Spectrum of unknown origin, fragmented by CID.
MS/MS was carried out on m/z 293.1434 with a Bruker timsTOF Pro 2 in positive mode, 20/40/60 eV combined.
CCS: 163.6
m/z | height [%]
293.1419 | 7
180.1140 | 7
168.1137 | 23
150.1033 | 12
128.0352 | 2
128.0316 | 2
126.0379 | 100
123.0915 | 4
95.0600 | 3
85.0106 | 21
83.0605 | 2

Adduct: [M+H]+
Fragments: 180.1140 C9H14N3O+; 168.1137 C8H14N3O+; 150.1033 C8H12N3+; 126.0379 C6H8NS+; 123.0915 C7H11N2+
Formula: C14H20N4OS
Rdbe: 7
Smiles: n1(C)ccnc1C1OCCC1NCc1sc(C)nc1C
Name: (2S,3S)-N-[(2,4-dimethyl-1,3-thiazol-5-yl)methyl]-2-(1-methyl-1H-imidazol-2-yl)oxolan-3-amine
